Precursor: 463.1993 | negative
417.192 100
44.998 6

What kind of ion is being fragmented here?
[M+HCOO]-
What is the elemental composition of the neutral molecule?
C24H26N4O3
Formula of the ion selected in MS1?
C25H27N4O5-
What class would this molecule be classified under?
Pyrazoles
Which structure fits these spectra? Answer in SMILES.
COc1ccc(-c2n[nH]c(C)c2CC(=O)NCCc2c[nH]c3ccc(OC)cc23)cc1
Instrument:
Orbitrap ID-X
Energy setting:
NCE 20
